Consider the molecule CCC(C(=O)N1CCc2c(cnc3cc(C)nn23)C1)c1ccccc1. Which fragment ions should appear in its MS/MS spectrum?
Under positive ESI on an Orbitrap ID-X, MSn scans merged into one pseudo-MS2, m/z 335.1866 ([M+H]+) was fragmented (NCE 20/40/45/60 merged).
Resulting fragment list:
30-100% at m/z 91.054 [C7H7+] 160.087 [C9H10N3+] 171.092 225.139 335.186 [C20H23N4O+].
5-30% at m/z 53.039 [C4H5+] 65.038 80.049 [C5H6N+] 92.049 [C6H6N+] 119.060 155.060 [C10H7N2+] 169.076 170.084 172.087 [C10H10N3+] 189.113 [C10H13N4+] 223.123.
